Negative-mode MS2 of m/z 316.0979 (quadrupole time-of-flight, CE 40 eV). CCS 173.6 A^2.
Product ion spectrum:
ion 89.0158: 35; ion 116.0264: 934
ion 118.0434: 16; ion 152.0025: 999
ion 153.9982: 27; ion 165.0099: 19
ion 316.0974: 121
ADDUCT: [M-H]-
CANDIDATE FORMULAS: C10H13F2N7O3 (+1.2 ppm), C8H15F4N7S (+1.9 ppm), C15H16ClN5O (+2.6 ppm), C10H21F2N3O2S2 (+2.7 ppm), C10H16FN7O2S (-5.8 ppm); 54 CHNOPSFCl formulas within 10 ppm
FORMULA: C15H16ClN5O
SMILES: Cn1cc(C2OCCC2CNc2ncc(C#N)cc2Cl)cn1
